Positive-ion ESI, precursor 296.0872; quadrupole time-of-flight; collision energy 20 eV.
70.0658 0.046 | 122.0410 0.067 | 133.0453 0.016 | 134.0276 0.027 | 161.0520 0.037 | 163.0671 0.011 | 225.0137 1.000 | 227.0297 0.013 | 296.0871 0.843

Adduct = [M+H]+
Neutral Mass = 295.0791
Formula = C13H14FN3O2S
Neutral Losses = C4H9N (pyrrolidine) to 225.0137
Smiles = O=S(=O)(c1cnn(-c2ccccc2F)c1)N1CCCC1
